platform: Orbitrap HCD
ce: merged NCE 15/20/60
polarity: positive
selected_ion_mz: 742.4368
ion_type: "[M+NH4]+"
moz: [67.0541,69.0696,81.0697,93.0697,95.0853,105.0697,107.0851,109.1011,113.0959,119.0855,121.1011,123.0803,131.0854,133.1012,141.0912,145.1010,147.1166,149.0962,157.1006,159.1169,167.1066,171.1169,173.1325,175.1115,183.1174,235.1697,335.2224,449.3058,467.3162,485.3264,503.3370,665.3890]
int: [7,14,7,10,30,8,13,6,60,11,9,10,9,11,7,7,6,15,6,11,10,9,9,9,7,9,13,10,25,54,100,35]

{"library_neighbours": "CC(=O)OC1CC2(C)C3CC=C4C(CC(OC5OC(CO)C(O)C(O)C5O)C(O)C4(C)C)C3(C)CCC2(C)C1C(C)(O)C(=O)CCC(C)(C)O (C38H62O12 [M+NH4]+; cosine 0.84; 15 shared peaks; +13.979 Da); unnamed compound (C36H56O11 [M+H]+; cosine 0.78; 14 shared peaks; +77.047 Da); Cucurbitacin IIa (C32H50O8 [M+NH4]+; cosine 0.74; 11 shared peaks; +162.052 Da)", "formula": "C38H60O13", "fragments": "665.3890 C36H57O11+, 503.3370 C30H47O6+, 485.3264 C30H45O5+, 113.0959 C7H13O+, 95.0853 C7H11+", "smiles": "CC(=O)OC(C)(C)CCC(=O)C(C)(O)C1C(O)CC2(C)C3CC=C4C(CC(O)C(OC5OC(CO)C(O)C(O)C5O)C4(C)C)C3(C)C(=O)CC12C"}
